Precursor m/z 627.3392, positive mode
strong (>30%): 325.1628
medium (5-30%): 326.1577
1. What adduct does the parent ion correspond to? [2M+Na]+
2. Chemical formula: C16H22N4O2
3. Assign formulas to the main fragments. 325.1628 C16H22N4NaO2+
4. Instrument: Bruker timsTOF Pro 2
5. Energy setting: stepped 20/40/60 eV
6. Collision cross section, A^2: 242.8
